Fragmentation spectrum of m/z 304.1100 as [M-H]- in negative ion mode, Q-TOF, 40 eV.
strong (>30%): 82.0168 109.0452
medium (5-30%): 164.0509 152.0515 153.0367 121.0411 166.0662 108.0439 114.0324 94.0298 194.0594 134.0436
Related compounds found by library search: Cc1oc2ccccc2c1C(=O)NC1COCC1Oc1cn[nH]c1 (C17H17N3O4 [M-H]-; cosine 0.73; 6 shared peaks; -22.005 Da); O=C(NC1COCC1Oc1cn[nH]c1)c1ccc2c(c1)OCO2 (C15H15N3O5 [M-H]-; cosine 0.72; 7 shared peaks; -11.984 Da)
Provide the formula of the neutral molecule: C15H16FN3O3
What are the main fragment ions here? 152.0515 C8H7FNO-; 121.0411 C6H5N2O-; 109.0452 C7H6F-; 108.0439 C6H6NO-; 94.0298 C5H4NO-; 82.0168 C3H2N2O-
Compound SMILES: Cc1cc(C(=O)NC2COCC2Oc2cn[nH]c2)ccc1F
